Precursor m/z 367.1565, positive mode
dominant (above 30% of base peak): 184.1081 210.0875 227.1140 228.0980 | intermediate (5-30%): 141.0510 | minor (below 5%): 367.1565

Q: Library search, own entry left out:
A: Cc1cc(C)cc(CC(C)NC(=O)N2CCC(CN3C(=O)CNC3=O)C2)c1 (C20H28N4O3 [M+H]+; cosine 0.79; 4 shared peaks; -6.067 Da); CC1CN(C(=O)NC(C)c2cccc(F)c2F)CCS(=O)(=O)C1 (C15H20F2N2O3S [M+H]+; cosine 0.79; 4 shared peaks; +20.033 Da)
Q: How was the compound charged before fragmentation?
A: [M+H]+
Q: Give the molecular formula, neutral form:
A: C17H20F2N4O3
Q: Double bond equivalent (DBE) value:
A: 9
Q: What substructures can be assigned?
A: imide; urea; benzene ring; piperidine; aryl fluoride
Q: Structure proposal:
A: C1CN(C(=O)NC(C)c2cccc(F)c2F)CCC12NC(=O)N(C)C2=O
Q: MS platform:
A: Orbitrap ID-X
Q: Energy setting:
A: NCE 20
